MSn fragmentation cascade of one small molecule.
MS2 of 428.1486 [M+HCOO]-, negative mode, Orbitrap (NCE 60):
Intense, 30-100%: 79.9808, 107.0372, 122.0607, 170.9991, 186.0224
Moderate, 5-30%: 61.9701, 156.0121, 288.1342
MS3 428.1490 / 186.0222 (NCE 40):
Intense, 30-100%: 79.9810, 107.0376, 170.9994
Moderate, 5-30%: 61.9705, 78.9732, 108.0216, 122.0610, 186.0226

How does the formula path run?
C18H26N3O7S-, minus C11H18N2O4 gives C7H8NO3S-
FORMULA	C17H25N3O5S
CLASS	Benzene and substituted derivatives / Benzenesulfonamides
NAME	Veralipride
SMILES	C=CCN1CCCC1CNC(=O)c1cc(S(N)(=O)=O)cc(OC)c1OC
